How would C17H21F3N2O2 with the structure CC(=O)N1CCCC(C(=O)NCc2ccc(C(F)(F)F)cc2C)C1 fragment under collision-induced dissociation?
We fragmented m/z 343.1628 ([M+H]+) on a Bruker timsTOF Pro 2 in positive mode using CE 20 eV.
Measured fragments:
(343.1640,999)
(154.0867,478)
(323.1576,455)
(112.0765,220)
(173.0578,204)
(126.0921,125)
(301.1530,51)
(325.1534,34)
(84.0816,31)
CCS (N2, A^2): 178.8
